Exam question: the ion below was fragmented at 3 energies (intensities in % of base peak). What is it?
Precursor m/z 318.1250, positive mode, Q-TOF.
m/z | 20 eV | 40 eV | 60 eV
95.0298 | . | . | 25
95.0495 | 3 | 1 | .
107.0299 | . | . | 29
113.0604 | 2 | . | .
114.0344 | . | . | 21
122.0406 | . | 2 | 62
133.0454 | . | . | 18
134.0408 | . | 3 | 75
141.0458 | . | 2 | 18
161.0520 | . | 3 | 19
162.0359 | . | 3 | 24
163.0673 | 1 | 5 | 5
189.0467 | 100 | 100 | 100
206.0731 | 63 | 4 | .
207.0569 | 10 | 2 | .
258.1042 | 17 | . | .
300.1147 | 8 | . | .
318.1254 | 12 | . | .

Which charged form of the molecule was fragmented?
[M+H]+
Which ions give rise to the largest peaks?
258.1042 C14H13FN3O+, 206.0731 C10H9FN3O+, 189.0467 C10H6FN2O+, 161.0520 C9H6FN2+, 95.0298 C6H4F+
State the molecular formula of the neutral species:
C16H16FN3O3
What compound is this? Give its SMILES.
c1nn(-c2ccccc2F)cc1C(=O)NC(CC(=O)O)C1CC1
Known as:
3-cyclopropyl-3-{[1-(2-fluorophenyl)-1H-pyrazol-4-yl]formamido}propanoic acid
